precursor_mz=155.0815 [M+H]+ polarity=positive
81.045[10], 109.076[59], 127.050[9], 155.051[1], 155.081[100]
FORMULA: C7H10N2O2
PRECURSOR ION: C7H11N2O2+
FRAGMENTS: 127.050 C5H7N2O2+, 109.076 C6H9N2+, 81.045 C4H5N2+
SMILES: CCn1cc(CC(=O)O)cn1
INSTRUMENT: Orbitrap ID-X
COLLISION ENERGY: 20% (normalized)
